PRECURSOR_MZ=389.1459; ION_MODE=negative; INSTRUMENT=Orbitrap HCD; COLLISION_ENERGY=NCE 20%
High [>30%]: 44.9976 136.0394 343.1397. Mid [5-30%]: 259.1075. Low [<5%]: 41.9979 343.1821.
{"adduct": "[M+HCOO]-", "neutral_mass": "344.1485", "formula": "C17H20N4O4", "fragments": "343.1397 C17H19N4O4-; 44.9976 CHO2-", "neutral_losses": "CH2O2 (formic acid from the adduct) to 343.1397", "smiles": "Cc1noc(C2(NC(=O)Nc3ccc4c(c3)OCO4)CCCCC2)n1"}
